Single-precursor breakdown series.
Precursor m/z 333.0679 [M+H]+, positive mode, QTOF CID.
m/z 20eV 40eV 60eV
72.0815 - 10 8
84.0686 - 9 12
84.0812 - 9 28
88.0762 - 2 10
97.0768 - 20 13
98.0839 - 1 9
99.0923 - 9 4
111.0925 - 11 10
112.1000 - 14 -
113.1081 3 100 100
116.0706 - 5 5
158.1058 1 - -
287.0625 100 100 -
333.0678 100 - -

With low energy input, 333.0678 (C13H18ClN2O4S+) is the prominent product ion; with high energy input, 113.1081 (C6H13N2+) is.
formula: C13H17ClN2O4S
smiles: CC(C(=O)O)N1CCN(S(=O)(=O)c2ccc(Cl)cc2)CC1
